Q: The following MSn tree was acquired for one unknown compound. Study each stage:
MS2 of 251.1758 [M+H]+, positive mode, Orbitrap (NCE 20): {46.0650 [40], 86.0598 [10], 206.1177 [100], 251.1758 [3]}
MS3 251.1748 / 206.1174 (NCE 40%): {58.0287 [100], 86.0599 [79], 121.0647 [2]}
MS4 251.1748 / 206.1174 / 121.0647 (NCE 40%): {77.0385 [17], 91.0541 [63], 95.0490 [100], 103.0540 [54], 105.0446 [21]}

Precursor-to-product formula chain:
C14H23N2O2+, minus C2H7N gives C12H16NO2+, minus C4H7NO gives C8H9O+
Q: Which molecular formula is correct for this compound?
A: C14H22N2O2
Q: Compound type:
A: Phenoxy compounds
Q: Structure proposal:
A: CCN(C)C(=O)Oc1cccc(C(C)N(C)C)c1
Q: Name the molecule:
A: rivastigmine
